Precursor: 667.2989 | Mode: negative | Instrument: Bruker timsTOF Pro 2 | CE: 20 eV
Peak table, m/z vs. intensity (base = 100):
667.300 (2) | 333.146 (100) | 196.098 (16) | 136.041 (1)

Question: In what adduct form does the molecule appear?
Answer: [2M-H]-
Question: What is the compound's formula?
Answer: C17H22N2O5
Question: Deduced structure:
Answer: CC1CCCN(C(=O)CCOc2ccc(C(N)=O)cc2)C1C(=O)O
